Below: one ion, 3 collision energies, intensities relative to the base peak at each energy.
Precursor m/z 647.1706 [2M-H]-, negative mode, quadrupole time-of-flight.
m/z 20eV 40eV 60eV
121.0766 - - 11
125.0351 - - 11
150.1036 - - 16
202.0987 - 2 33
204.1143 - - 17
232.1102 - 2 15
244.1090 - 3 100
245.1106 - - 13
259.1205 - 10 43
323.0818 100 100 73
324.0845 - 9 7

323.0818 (C13H15N4O4S-) dominates at low energy and 244.1090 (C13H14N3O2-) at high energy.
1. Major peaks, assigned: 323.0818 C13H15N4O4S-, 244.1090 C13H14N3O2-, 232.1102 C12H14N3O2-, 204.1143 C11H14N3O-, 202.0987 C11H12N3O-, 150.1036 C8H12N3-, 121.0766 C7H9N2-
2. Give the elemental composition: C13H16N4O4S
3. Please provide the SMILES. NS(=O)(=O)c1cc(C(=O)N2CCCC(c3ccn[nH]3)C2)co1
4. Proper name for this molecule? 4-[3-(1H-pyrazol-5-yl)piperidine-1-carbonyl]furan-2-sulfonamide
